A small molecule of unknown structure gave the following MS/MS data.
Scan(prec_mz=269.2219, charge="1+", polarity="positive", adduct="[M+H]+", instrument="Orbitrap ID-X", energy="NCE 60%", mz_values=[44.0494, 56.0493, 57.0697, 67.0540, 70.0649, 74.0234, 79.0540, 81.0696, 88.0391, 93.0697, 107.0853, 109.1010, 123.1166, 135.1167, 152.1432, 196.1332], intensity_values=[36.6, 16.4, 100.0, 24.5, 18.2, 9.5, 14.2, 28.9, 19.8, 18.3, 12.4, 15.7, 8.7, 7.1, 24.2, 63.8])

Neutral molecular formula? C15H28N2O2. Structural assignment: CC(C)(C)OC(=O)N1CCC2(CCC(N)CC2)CC1.
